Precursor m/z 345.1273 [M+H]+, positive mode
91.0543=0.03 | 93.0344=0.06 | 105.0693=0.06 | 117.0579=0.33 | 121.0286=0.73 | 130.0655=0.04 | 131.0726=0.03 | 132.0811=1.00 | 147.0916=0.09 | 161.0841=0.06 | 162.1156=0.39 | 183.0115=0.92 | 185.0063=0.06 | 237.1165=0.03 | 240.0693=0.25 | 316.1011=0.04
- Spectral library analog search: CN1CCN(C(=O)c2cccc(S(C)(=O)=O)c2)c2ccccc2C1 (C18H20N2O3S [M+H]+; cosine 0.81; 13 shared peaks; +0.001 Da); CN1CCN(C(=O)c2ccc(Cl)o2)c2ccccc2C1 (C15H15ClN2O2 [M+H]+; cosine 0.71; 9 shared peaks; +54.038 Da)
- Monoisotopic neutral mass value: 344.1195
- Provide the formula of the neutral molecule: C18H20N2O3S
- Label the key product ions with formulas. 240.0693 C11H14NO3S+; 183.0115 C8H7O3S+; 162.1156 C10H14N2+; 132.0811 C9H10N+; 117.0579 C8H7N+
- Putative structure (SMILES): CN1CCN(C(=O)c2ccc(S(C)(=O)=O)cc2)c2ccccc2C1
- Which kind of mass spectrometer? Bruker timsTOF Pro 2
- Energy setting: 40 eV
- CCS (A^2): 185.7
